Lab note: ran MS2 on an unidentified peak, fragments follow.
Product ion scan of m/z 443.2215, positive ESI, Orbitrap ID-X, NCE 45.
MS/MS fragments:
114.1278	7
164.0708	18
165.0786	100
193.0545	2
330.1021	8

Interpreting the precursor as [M+H]+ gives M = 443.2215 - 1.0073, i.e. 442.2142 Da.
Taking C22H30N6O2S from the 70 candidates at 5 ppm (-2.0 ppm error, RDBE 11).
Going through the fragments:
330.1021 C15H16N5O2S+, loss of C7H15N
165.0786 C9H11NO2+, loss of C13H20N5S
164.0708 C9H10NO2+, loss of C13H21N5S
114.1278 C7H16N+, loss of C15H15N5O2S
Substructure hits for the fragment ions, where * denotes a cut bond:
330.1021 *n1c(Sc2cc3c(cc2N(C)C)OCO3)nc2c(N)nccc21
165.0786 *c1cc2c(cc1N(C)C)OCO2
164.0708 *c1cc2c(cc1N(C)C)OCO2
114.1278 *CCNCC(C)(C)C
Confirmed: CN(C)c1cc2c(cc1Sc1nc3c(N)nccc3n1CCNCC(C)(C)C)OCO2 (C22H30N6O2S).
Is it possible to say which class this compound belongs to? Organosulfur compounds > Thioethers > Aryl thioethers
